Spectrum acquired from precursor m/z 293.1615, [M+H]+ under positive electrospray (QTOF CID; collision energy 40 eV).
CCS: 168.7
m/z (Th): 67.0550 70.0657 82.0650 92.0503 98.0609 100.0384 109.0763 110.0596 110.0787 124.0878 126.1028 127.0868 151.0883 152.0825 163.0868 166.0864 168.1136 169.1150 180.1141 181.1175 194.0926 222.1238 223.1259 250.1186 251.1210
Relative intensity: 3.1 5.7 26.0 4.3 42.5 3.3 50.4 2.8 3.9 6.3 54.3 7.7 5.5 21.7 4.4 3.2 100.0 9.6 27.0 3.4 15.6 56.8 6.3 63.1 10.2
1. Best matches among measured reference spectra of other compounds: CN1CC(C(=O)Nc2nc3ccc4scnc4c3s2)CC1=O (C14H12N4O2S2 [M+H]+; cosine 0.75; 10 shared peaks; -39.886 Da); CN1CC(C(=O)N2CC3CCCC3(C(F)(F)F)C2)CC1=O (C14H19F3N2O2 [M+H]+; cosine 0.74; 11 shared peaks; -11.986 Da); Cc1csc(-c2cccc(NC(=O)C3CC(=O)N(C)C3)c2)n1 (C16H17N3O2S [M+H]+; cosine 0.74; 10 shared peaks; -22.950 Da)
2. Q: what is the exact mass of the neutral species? 292.1535
3. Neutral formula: C14H20N4O3
4. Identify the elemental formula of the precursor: C14H21N4O3+
5. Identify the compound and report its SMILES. Cc1nc(C2CCN(C(=O)C3CC(=O)N(C)C3)CC2)no1
